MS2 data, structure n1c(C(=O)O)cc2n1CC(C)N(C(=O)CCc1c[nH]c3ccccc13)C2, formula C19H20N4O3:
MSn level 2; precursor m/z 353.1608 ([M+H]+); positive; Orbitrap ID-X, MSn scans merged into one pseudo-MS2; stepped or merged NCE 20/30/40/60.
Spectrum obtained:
67.042 53 C4H5N+
77.038 176 C6H5+
94.052 96 C5H6N2+
95.049 268 C6H7O+
103.054 180
122.047 91 C6H6N2O+
130.065 999 C9H8N+
140.058 50 C6H8N2O2+
164.082 338 C8H10N3O+
172.076 112 C11H10NO+
182.092 865 C8H12N3O2+
335.150 65 C19H19N4O2+
